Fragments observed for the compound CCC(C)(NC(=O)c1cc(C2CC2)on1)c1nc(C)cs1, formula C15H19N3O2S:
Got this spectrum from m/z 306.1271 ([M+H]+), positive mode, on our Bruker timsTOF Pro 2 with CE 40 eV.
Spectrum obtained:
over 30%: 154.0692 [C8H12NS+]
5 to 30%: 139.0459 [C7H9NS+], 112.0225, 113.0303
up to 5%: 126.0380 [C6H8NS+]
